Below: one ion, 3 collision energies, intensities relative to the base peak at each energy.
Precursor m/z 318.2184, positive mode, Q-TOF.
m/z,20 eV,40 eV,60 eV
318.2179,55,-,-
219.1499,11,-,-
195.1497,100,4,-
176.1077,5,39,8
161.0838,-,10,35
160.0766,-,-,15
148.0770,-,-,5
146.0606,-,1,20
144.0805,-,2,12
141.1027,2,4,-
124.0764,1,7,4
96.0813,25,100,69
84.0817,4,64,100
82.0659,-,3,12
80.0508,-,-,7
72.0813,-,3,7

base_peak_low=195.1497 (C11H19N2O+); base_peak_high=84.0817 (C5H10N+)
Question: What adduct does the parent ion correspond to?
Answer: [M+H]+
Question: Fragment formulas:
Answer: 219.1499 C13H19N2O+, 195.1497 C11H19N2O+, 176.1077 C11H14NO+, 161.0838 C10H11NO+, 160.0766 C10H10NO+, 146.0606 C9H8NO+, 144.0805 C10H10N+, 96.0813 C6H10N+
Question: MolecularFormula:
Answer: C18H27N3O2
Question: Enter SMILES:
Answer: COc1ccccc1NC1CCN(CC(=O)N(C)C2CC2)CC1
